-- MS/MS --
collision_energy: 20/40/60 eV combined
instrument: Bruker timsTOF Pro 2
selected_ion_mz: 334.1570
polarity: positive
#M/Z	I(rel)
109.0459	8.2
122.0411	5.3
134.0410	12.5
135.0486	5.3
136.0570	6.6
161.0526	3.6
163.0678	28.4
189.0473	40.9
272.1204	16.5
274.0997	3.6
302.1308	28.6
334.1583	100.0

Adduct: [M+H]+
Neutral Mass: 333.1489
Formula: C17H20FN3O3
Fragments: 302.1308 C16H17FN3O2+, 189.0473 C10H6FN2O+, 163.0678 C9H8FN2+
Groups: amide, methoxy, benzene ring, imidazole, aryl fluoride
Smiles: COC1(CNC(=O)c2cncn2-c2ccc(F)cc2)CCOCC1
